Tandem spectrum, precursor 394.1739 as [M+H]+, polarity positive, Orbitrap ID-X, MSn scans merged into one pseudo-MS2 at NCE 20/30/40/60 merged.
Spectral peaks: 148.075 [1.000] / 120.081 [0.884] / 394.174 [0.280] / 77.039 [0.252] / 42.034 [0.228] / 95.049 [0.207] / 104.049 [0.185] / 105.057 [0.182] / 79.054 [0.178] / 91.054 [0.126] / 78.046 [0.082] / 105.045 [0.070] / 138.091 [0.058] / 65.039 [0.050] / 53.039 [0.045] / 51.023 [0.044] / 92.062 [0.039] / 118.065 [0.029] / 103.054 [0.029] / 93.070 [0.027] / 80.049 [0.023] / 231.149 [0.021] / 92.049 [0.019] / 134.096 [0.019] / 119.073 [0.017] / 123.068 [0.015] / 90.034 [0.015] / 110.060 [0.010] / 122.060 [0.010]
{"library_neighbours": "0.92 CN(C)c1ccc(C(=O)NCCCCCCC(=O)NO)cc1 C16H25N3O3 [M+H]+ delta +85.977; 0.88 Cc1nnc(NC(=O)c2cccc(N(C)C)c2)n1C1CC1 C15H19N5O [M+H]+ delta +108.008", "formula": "C20H22F3N3O2", "fragments": "148.075 C9H10NO+, 120.081 C8H10N+, 105.057 C7H7N+, 104.049 C7H6N+, 95.049 C6H7O+, 79.054 C6H7+, 77.039 C6H5+, 42.034 C2H4N+", "smiles": "CN(C)c1cccc(C(=O)N2CCC(COc3cccc(C(F)(F)F)n3)C2)c1"}
